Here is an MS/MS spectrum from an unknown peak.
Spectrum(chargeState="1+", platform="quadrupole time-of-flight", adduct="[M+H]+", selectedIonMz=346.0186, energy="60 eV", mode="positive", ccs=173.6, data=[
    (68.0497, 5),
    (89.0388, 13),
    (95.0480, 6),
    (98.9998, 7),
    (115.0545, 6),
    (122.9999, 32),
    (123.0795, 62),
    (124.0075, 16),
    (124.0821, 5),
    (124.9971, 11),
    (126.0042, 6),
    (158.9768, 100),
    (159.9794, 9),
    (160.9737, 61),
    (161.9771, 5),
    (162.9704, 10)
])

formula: C13H13Cl2N3O2S
smiles: O=S(=O)(Cc1nc(C2CC2)n[nH]1)Cc1c(Cl)cccc1Cl
